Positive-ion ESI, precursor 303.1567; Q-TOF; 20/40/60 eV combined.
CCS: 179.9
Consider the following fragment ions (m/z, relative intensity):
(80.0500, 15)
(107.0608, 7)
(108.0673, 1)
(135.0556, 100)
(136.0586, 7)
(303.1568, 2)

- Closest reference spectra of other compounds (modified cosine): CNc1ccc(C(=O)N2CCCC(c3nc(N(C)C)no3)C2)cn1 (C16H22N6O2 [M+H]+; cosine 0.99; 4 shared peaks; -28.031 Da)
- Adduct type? [M+H]+
- Monoisotopic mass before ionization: 302.1491
- Which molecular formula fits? C14H18N6O2
- Key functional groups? amide; pyridine; piperidine
- Propose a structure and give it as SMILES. CNc1ccc(C(=O)N2CCCCC2c2nc(=O)[nH][nH]2)cn1
